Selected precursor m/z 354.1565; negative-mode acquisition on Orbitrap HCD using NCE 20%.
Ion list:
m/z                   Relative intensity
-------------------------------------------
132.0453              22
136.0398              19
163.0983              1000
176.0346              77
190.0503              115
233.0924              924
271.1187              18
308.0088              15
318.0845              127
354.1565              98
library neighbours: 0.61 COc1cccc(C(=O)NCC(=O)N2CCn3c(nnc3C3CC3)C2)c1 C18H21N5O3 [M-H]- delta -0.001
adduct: [M-H]-
formula: C18H21N5O3
precursor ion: C18H20N5O3-
fragments: 233.0924 C12H13N2O3-; 190.0503 C10H8NO3-; 176.0346 C9H6NO3-; 163.0983 C8H11N4-
smiles: COc1ccccc1C(=O)NCC(=O)N1CCn2c(nnc2C2CC2)C1
